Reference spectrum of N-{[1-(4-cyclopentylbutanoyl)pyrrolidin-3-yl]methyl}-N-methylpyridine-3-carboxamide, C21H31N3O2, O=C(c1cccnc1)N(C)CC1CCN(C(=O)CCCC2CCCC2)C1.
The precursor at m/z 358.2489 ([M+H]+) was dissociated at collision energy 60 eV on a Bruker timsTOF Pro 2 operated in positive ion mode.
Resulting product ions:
Product m/z	106.029	78.034	79.054	93.071	108.045	84.082	77.039	82.066	137.073	91.054	95.087	80.050	96.081	67.055	191.121
norm. int.	100	78	26	18	16	15	13	12	10	7	4	4	4	3	3
assignment	C6H4NO+	C5H4N+	C6H7+	C7H9+	C6H6NO+	C5H10N+	C6H5+	C5H8N+	C7H9N2O+	C7H7+	C7H11+	C5H6N+	C6H10N+	C5H7+	C11H15N2O+
